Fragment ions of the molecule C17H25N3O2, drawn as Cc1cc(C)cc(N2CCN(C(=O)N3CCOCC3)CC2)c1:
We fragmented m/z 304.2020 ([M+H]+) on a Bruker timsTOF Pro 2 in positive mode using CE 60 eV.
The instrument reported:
Strong | 70.029 [C3H4NO+] / 132.081 [C9H10N+]
Medium | 105.070 [C8H9+] / 114.055 [C5H8NO2+] / 117.058 [C8H7N+] / 130.066 [C9H8N+] / 131.073 [C9H9N+] / 144.081 [C10H10N+] / 146.096 [C10H12N+] / 148.113 [C10H14N+]
Weak | 77.039 [C6H5+] / 79.055 / 118.064 [C8H8N+] / 145.090 [C10H11N+] / 157.090 [C11H11N+] / 160.113 [C11H14N+]
Collision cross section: 172.9
